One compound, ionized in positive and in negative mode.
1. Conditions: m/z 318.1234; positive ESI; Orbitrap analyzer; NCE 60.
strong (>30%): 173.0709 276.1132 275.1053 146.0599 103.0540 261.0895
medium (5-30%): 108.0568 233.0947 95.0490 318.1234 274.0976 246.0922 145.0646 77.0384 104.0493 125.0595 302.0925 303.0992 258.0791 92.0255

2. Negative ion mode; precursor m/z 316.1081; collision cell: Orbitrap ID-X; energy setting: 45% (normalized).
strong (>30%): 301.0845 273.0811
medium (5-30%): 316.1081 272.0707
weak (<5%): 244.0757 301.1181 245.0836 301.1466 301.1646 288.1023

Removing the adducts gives 317.1161 from 318.1234 as [M+H]+, 317.1154 from 316.1081 as [M-H]-.
{"formula": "C19H15N3O2", "fragments": "from the [M+H]+ precursor, 276.1132 C17H14N3O+, 274.0976 C17H12N3O+, 108.0568 C7H8O+, 95.0490 C6H7O+, 77.0384 C6H5+", "smiles": "COc1cccc(-c2cc3nc(-c4ccccc4)cc(=O)n3[nH]2)c1"}
